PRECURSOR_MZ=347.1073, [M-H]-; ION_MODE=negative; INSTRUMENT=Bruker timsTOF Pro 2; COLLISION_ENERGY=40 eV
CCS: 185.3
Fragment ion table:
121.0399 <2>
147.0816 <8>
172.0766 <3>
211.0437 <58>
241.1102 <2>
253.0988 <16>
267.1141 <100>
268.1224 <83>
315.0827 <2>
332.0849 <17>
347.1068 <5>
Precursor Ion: C17H19N2O4S-
Formula: C17H20N2O4S
Rdbe: 9
Smiles: S(=O)(=O)(Nc1nc(C)ccc1OC)c1ccc2c(c1)CC(C)(C)O2
